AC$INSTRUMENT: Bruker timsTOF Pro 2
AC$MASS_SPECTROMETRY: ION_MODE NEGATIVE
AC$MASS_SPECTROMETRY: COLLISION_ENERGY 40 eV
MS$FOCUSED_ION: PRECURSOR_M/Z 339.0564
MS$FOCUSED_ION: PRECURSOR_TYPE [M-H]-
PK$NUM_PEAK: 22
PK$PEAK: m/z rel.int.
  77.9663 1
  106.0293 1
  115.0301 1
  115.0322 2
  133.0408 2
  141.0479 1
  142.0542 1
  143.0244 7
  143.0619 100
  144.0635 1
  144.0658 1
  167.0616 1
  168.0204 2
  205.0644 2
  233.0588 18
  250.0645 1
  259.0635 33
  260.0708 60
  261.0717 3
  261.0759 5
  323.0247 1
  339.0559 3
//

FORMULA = C16H12N4O3S
SMILES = Cc1noc2ncc(S(=O)(=O)Nc3cccc4cccnc34)cc12
NAME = 3-methyl-N-(quinolin-8-yl)-[1,2]oxazolo[5,4-b]pyridine-5-sulfonamide
